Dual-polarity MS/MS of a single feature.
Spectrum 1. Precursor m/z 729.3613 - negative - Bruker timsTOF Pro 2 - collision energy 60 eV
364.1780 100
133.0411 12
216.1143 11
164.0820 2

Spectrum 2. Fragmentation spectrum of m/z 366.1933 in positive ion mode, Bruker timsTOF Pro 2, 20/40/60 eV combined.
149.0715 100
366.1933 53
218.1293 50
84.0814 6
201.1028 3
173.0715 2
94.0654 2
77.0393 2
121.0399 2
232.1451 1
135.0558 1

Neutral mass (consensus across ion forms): 365.1843 from 729.3613 as [2M-H]-, 365.1860 from 366.1933 as [M+H]+
Give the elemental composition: C20H23N5O2. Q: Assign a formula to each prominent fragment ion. from the [M+H]+ precursor, 218.1293 C12H16N3O+, 201.1028 C12H13N2O+, 149.0715 C8H9N2O+, 84.0814 C5H10N+. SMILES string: O=C(c1[nH]nc2c1CCCC2)N1CCC(n2c(=O)[nH]c3ccccc32)CC1. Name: 1-[1-(4,5,6,7-tetrahydro-2H-indazole-3-carbonyl)piperidin-4-yl]-2,3-dihydro-1H-1,3-benzodiazol-2-one.
